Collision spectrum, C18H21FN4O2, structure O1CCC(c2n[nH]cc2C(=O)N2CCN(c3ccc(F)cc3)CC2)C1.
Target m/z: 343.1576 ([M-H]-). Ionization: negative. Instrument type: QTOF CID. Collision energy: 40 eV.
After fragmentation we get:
- abundant (> 30 %): 343.159 [C18H20FN4O2-] 313.148 [C17H18FN4O-]
- less abundant (5–30 %): 107.062 [C6H7N2-] 137.072 [C7H9N2O-] 179.099 [C10H12FN2-] 133.041 [C7H5N2O-] 176.084
- low abundance (≤ 5 %): 121.042 110.042 [C6H5FN-] 135.057 [C7H7N2O-] 136.027 [C6H4N2O2-]
